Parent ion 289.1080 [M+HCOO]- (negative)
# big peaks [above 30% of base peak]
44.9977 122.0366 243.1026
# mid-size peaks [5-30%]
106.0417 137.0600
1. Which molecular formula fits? C15H16O3
2. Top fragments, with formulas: 137.0600 C8H9O2-, 122.0366 C7H6O2-, 106.0417 C7H6O-
3. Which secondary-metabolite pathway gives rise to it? Shikimates and Phenylpropanoids > Stilbenoids > Monomeric stilbenes
4. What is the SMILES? c1(O)cc(CCc2ccccc2O)cc(OC)c1
5. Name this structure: Batatasin IV
6. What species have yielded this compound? Dioscorea alata, Dioscorea rotundata, Dioscorea polystachya, Dioscorea oppositifolia and 1 more
7. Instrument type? Orbitrap ID-X
8. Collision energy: merged NCE 15/20/60
